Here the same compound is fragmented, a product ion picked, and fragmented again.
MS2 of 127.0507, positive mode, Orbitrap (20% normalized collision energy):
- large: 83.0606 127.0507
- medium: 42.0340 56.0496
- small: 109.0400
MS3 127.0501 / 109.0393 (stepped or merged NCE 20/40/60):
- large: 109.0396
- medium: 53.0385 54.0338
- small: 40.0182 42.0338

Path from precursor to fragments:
C5H7N2O2+, minus H2O gives C5H5N2O+
Question: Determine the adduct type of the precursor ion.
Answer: [M+H]+
Question: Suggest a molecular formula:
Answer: C5H6N2O2
Question: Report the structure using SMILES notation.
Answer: Cc1[nH]ncc1C(=O)O
